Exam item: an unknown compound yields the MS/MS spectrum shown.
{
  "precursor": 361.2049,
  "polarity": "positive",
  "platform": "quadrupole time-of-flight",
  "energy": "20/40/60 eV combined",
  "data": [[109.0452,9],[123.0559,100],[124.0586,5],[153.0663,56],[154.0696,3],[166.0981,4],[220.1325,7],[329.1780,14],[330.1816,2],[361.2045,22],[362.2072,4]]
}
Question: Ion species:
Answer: [M+H]+
Question: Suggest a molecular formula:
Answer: C19H25FN4O2
Question: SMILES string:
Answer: O=C(c1cn(C)nc1COC)N1CCCN(Cc2ccc(F)cc2)CC1
Question: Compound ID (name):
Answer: 1-[(4-fluorophenyl)methyl]-4-[3-(methoxymethyl)-1-methyl-1H-pyrazole-4-carbonyl]-1,4-diazepane
